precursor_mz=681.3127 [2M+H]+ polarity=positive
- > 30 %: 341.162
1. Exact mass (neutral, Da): 340.1535
2. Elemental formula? C18H20N4O3
3. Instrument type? Bruker timsTOF Pro 2
4. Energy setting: 20 eV
5. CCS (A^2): 259.8
